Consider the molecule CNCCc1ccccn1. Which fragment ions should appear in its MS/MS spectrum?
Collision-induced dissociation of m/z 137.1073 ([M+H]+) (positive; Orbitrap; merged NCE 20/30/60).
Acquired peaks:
44.0493 47 C2H6N+
53.0383 5
78.0334 2 C5H4N+
94.0647 100 C6H8N+
106.0647 13 C7H8N+
137.1069 15 C8H13N2+
